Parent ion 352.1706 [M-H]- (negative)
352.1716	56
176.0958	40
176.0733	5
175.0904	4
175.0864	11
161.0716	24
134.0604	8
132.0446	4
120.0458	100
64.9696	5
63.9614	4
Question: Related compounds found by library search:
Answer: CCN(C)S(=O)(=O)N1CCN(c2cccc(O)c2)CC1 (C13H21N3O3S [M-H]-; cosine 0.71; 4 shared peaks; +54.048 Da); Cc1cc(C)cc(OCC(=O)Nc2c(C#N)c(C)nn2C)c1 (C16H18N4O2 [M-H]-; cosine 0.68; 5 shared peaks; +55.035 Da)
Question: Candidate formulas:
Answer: C17H27N3O3S (+1.6 ppm), C14H26ClF2N5O (-4.3 ppm), C16H26F3NO4 (-10.0 ppm); 43 CHNOPSFCl formulas within 10 ppm
Question: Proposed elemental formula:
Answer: C17H27N3O3S
Question: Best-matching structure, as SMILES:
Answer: CN(C1CCCCC1)S(=O)(=O)N1CCN(c2cccc(O)c2)CC1
Question: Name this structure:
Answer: N-cyclohexyl-4-(3-hydroxyphenyl)-N-methylpiperazine-1-sulfonamide
Question: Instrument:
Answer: Bruker timsTOF Pro 2
Question: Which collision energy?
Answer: 40 eV
Question: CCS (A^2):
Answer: 187.9
